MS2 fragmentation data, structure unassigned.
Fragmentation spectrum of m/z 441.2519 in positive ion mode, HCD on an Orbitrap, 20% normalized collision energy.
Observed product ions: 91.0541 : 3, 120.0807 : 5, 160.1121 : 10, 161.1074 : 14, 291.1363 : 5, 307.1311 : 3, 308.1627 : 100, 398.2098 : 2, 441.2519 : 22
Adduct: [M+H]+
Formula: C25H28N8
Groups: primary amine; tertiary amine; aniline nitrogen; benzene ring; piperazine; pyrimidine
Smiles: c1cccc(CN2CCN(c3ncnc4c(NCc5cccc(CN)c5)ncnc34)CC2)c1
